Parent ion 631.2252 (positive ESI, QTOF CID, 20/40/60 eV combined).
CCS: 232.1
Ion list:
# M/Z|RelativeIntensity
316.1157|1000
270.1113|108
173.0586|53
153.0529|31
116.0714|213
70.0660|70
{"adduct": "[2M+H]+", "formula": "C15H16F3NO3", "smiles": "O=C(O)C1CCCN1C(=O)CCc1ccc(C(F)(F)F)cc1"}
